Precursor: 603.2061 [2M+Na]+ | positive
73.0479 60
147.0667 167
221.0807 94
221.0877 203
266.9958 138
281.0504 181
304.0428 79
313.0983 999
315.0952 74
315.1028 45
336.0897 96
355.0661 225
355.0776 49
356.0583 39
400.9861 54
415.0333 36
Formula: C15H18N2O2S
Which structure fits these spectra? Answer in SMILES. COc1ccccc1C(C)N(C)C(=O)c1scnc1C
Instrument: Bruker timsTOF Pro 2
Energy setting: 40 eV
CCS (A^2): 231.8
